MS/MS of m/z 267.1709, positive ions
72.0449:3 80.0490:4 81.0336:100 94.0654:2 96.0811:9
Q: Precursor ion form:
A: [M+H]+
Q: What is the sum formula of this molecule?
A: C14H22N2O3
Q: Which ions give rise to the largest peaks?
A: 96.0811 C6H10N+; 81.0336 C5H5O+; 80.0490 C5H6N+
Q: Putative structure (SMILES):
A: C1CCC(O)(CC(=O)N(C)C)CN1Cc1ccco1
Q: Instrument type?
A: Bruker timsTOF Pro 2
Q: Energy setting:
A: 60 eV
Q: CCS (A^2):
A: 159.8
